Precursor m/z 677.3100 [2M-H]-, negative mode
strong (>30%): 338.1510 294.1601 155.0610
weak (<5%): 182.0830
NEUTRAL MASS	339.1583
FORMULA	C19H21N3O3
GROUPS	carboxylic acid; amide; benzene ring; piperidine; pyrimidine
SMILES	O=C(O)CCC1CCCCN1C(=O)c1cnc(-c2ccccc2)nc1
INSTRUMENT	Bruker timsTOF Pro 2
COLLISION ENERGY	60 eV
CCS	252.3
